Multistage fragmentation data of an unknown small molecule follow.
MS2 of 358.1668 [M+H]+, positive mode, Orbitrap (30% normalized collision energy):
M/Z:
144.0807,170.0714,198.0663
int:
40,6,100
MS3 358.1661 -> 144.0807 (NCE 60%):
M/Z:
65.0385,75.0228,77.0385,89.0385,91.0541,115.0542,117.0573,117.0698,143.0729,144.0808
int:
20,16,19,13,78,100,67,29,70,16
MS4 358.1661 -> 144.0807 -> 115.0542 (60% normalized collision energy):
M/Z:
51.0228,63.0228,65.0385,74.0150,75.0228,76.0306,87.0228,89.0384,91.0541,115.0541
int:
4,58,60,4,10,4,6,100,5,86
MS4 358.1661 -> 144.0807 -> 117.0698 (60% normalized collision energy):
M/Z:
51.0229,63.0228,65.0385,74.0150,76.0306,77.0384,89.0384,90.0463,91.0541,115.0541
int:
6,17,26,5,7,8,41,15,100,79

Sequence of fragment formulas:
C21H20N5O+ -(C11H10N4O)-> C10H10N+ -(CH3N)-> C9H7+
C21H20N5O+ -(C11H10N4O)-> C10H10N+ -(CHN)-> C9H9+
formula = C21H19N5O
class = Benzenoids > Benzene and substituted derivatives > Benzoic acids and derivatives
smiles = O=C(NCCc1c[nH]c2ccccc12)c1cccc(Nc2ncccn2)c1
